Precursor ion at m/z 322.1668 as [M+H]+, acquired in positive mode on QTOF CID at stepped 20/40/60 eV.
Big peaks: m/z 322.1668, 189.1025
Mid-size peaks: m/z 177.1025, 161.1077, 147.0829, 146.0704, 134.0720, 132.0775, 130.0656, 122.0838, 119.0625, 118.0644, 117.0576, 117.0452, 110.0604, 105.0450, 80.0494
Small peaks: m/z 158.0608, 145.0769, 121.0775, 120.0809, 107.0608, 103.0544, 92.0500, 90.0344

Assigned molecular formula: C18H19N5O
Assigned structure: C1(=O)CC(CNc2nc(C)ccc2C#N)C(c2ccncc2)N1C
